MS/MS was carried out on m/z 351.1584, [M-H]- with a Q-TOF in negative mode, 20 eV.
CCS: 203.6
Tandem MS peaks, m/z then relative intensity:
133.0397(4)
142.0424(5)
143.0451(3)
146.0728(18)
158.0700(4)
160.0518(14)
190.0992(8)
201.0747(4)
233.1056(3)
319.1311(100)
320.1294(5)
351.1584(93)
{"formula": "C18H20N6O2", "smiles": "COC1CC(c2nc(C3CC3)n[nH]2)N(C(=O)c2cccc3nccn23)C1"}
